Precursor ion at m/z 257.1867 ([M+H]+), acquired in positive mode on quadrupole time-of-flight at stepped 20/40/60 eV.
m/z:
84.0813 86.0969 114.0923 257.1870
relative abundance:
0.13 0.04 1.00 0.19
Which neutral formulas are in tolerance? C13H24N2O3 (+2.9 ppm), C11H21FN6 (-6.8 ppm), C13H24F4 (-7.8 ppm)
Elemental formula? C13H24N2O3
Which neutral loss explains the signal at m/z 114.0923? C7H13NO2
Identify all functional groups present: amide, alcohol, tertiary amine, morpholine
Propose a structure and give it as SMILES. CCN1CCOCC1C(=O)NCC1(CCO)CC1
